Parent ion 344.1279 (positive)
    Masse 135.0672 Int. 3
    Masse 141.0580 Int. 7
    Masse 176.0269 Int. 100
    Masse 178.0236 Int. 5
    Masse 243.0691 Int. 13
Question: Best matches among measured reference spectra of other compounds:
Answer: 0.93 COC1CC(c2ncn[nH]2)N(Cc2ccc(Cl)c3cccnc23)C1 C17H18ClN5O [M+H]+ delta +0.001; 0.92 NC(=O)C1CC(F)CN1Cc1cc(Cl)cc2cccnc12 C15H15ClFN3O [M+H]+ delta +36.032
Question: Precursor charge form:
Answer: [M+H]+
Question: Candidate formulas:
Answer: C13H19FN5O3P (-1.0 ppm), C17H18ClN5O (+1.9 ppm), C12H23F2N3O2S2 (+1.9 ppm), C9H19ClF5N5O (+2.3 ppm); 69 CHNOPSFCl formulas within 10 ppm
Question: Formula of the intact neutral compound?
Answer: C17H18ClN5O
Question: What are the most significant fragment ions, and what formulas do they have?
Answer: 243.0691 C14H12ClN2+, 176.0269 C10H7ClN+, 141.0580 C10H7N+
Question: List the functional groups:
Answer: methoxy, tertiary amine, benzene ring, pyridine, pyrrolidine, aryl chloride
Question: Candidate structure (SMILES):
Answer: COC1CC(c2ncn[nH]2)N(Cc2cc(Cl)cc3cccnc23)C1
Question: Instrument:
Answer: Bruker timsTOF Pro 2
Question: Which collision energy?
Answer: 40 eV
Question: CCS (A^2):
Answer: 175.8
